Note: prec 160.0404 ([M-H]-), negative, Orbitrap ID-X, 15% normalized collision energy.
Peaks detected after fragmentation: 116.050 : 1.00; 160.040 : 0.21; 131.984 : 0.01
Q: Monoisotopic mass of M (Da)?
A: 161.0477
Q: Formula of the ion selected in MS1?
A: C9H6NO2-
Q: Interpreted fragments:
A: 116.050 C8H6N-
Q: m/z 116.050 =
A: C8H6N-
Q: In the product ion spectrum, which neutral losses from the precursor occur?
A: CO2 (carbon dioxide) to 116.050
Q: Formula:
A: C9H7NO2
Q: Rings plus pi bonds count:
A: 7
Q: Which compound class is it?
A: Organoheterocyclic compounds > Indoles and derivatives > Indolecarboxylic acids and derivatives
Q: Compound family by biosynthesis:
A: Alkaloids > Tryptophan alkaloids > Simple indole alkaloids
Q: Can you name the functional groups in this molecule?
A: carboxylic acid; benzene ring; indole
Q: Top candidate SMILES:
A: O=C(O)c1cc2ccccc2[nH]1
Q: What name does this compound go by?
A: Indole-2-carboxylic acid
Q: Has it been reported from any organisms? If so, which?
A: Strychnos cathayensis, Solanum lycopersicum
